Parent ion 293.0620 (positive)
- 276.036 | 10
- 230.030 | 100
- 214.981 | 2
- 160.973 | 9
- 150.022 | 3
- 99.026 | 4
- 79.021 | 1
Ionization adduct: [M+NH4]+. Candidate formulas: C11H12ClFNO2P (+1.3 ppm), C10H13NO4S2 (-1.5 ppm), C8H13ClF2NO3P (-2.9 ppm), C10H5N5O5 (-3.2 ppm); 20 CHNOPSFCl formulas within 5 ppm. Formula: C10H13NO4S2. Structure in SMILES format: Cc1ccc(S(=O)(=O)N2CCCC2C(=O)O)s1. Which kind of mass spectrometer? Orbitrap ID-X. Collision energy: NCE 20.
